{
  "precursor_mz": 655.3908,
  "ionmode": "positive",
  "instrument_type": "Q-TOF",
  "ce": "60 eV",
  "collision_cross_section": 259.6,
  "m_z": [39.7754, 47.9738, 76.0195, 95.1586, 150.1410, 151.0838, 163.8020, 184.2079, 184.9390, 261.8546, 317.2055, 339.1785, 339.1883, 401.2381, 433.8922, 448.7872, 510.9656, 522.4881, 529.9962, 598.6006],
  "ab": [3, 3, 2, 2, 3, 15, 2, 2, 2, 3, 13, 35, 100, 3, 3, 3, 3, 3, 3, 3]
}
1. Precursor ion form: [2M+Na]+
2. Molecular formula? C16H24N6O
3. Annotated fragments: 339.1883 C16H24N6NaO+
4. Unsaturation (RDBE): 8
5. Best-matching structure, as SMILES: Cc1cc(NC(=O)NCCc2cn[nH]c2)nn1C1CCCCC1
